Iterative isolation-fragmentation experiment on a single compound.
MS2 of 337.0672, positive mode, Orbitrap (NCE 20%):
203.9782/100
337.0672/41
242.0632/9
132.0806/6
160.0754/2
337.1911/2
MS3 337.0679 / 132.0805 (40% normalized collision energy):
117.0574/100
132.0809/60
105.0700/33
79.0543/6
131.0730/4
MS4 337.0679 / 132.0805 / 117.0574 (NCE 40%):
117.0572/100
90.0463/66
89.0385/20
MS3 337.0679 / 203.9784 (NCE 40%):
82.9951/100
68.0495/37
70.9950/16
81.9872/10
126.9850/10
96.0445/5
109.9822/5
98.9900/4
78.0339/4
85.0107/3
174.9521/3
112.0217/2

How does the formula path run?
C15H17N2O3S2+, minus C6H7NO3S2 gives C9H10N+, minus CH3 gives C8H7N+
C15H17N2O3S2+, minus C9H11N gives C6H6NO3S2+
PRECURSOR_TYPE: [M+H]+
What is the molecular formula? C15H16N2O3S2
Output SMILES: CNS(=O)(=O)c1csc(C(=O)N2CCc3cccc(C)c32)c1
